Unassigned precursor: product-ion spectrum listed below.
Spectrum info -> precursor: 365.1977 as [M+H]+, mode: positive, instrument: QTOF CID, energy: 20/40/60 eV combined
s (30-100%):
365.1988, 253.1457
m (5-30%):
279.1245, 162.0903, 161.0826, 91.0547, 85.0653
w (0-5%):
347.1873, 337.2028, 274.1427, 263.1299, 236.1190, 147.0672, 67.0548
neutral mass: 364.1899
precursor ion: C21H25N4O2+
fragments: 279.1245 C16H15N4O+; 253.1457 C15H17N4+; 161.0826 C8H9N4+; 91.0547 C7H7+; 85.0653 C5H9O+
diagnostic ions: 91.0547 = benzyl/tropylium
formula: C21H24N4O2
rdbe: 12
groups: amide, benzene ring, pyrimidine
name: N-{7-benzyl-5,6-dimethyl-7H-pyrrolo[2,3-d]pyrimidin-4-yl}oxane-2-carboxamide
smiles: Cc1c(C)n(Cc2ccccc2)c2ncnc(NC(=O)C3CCCCO3)c12
